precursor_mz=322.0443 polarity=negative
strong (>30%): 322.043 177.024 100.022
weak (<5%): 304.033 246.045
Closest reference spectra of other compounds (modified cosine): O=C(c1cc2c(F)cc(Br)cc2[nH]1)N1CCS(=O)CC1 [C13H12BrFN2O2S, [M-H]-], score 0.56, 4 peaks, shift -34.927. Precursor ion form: [M-H]-. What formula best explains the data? C12H13N5O2S2. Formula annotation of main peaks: 304.033 C12H10N5OS2-, 177.024 C7H5N4S-, 100.022 C4H6NS-. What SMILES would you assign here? O=C(Nc1nnc(-c2ccccn2)s1)N1CCS(=O)CC1. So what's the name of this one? 1-oxo-N-[5-(pyridin-2-yl)-1,3,4-thiadiazol-2-yl]-1lambda4-thiomorpholine-4-carboxamide. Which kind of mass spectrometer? Bruker timsTOF Pro 2. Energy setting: 20/40/60 eV combined. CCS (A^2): 177.4.
